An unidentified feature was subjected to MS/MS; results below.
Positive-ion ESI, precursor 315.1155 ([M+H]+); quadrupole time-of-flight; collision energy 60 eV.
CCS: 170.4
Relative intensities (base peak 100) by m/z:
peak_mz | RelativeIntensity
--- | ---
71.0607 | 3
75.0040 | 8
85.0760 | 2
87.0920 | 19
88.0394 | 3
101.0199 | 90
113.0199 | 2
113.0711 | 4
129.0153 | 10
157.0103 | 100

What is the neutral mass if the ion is [M+H]+? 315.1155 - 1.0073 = 314.1082 Da.
Mass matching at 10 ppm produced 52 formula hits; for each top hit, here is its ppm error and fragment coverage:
C9H22N4O4S2 -0.1 ppm, 59%
C14H16F2N2O4 +1.3 ppm, 100%
C8H20FN6O2PS -2.5 ppm, 97%
C10H15FN8OS +2.8 ppm, 97%
C15H17F3N2S +5.6 ppm, 97%
Evidence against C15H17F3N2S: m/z 113.0711 is matched only by C5H9N2O+ from C14H16F2N2O4.
best_formula=C14H16F2N2O4 ppm_error=+1.3 rdbe=7
Formulas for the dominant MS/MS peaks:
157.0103 C7H3F2O2+, loss of C7H14N2O2
129.0153 C6H3F2O+, loss of C8H14N2O3
113.0711 C5H9N2O+, loss of C9H8F2O3
101.0199 C5H3F2+, loss of C9H14N2O4
87.0920 C4H11N2+, loss of C10H6F2O4
Parts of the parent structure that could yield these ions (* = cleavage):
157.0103 *C(=O)c1c(O)cc(F)cc1F
129.0153 *c1c(O)cc(F)cc1F
87.0920 *N1CCN(*)CC1
ID: CCOC(=O)N1CCN(C(=O)c2c(O)cc(F)cc2F)CC1  FORMULA: C14H16F2N2O4
